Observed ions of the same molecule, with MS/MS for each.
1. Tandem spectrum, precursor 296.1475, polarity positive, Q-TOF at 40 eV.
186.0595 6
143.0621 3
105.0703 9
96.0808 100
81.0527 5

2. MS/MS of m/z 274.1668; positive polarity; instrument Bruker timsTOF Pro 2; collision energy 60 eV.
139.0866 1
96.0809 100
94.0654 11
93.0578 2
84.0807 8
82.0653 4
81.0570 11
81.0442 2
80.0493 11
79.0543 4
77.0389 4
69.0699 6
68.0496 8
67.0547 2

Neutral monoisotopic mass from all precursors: 273.1583 from 296.1475 as [M+Na]+; 273.1595 from 274.1668 as [M+H]+.
Q: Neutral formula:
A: C14H19N5O
Q: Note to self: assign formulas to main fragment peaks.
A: from the [M+Na]+ precursor, 96.0808 C6H10N+
Q: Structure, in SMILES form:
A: c1cnn(CC2CCCN2Cc2noc(C3CC3)n2)c1
